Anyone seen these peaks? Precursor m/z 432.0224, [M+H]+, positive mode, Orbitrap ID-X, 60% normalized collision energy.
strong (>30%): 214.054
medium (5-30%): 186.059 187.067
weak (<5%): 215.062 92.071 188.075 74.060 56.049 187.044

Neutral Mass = 431.0142
Precursor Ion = C15H16FIN3O3+
Formula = C15H15FIN3O3
Class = Organoheterocyclic compounds > Pyridines and derivatives > Pyridinecarboxylic acids and derivatives
Groups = amide, alcohol, aniline nitrogen, benzene ring, pyridine, aryl fluoride
Smiles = O=C(NCC(O)CO)c1ccncc1Nc1ccc(I)cc1F
Name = Pimasertib
